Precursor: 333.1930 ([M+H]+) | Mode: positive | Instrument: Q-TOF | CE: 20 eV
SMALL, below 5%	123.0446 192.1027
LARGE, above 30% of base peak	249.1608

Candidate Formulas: C17H24N4O3 (+2.7 ppm), C12H25ClN8O (+5.2 ppm), C11H25N8O2P (+5.8 ppm), C14H25F5N2O (-9.0 ppm); 24 CHNOPSFCl formulas within 10 ppm
Formula: C17H24N4O3
Fragments: 249.1608 C14H21N2O2+
Smiles: Cc1cc(C(=O)NC2CCN(C(C)c3nnc(C)o3)CC2)c(C)o1
